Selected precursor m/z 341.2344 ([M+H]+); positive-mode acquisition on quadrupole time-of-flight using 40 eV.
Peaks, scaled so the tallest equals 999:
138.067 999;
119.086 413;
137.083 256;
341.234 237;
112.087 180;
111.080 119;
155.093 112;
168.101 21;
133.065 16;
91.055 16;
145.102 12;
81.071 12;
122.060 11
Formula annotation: C20H28N4O. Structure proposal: c1cc(C)cc(C)c1C1(CNC(=O)c2c(C)nn(C)c2N)CCCC1.
